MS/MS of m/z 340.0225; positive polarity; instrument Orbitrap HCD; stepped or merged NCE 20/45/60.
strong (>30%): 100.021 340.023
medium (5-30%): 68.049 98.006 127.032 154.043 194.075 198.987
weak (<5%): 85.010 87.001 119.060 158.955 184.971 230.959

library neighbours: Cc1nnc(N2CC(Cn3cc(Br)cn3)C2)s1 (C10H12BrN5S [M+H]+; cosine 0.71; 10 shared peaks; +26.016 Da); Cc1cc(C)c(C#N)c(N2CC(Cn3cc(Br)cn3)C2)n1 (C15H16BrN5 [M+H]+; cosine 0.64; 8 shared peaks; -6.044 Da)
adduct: [M+H]+
formula: C12H14BrN5S
fragments: 198.987 C7H8BrN2+, 194.075 C9H12N3S+, 184.971 C6H6BrN2+, 158.955 C4H4BrN2+, 154.043 C6H8N3S+, 127.032 C5H7N2S+, 87.001 C2H3N2S+, 68.049 C4H6N+
smiles: Brc1cnn(CC2CN(c3nc(C4CC4)ns3)C2)c1
